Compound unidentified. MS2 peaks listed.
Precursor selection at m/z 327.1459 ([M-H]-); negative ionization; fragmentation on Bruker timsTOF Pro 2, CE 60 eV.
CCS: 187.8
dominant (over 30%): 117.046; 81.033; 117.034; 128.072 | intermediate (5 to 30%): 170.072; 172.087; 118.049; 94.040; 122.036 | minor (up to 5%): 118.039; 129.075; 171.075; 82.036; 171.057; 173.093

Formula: C17H20N4O3
Smiles: O=C(O)C1CCCN(C(=O)CCc2nncn2-c2ccccc2)C1
Name: 1-[3-(4-phenyl-4H-1,2,4-triazol-3-yl)propanoyl]piperidine-3-carboxylic acid
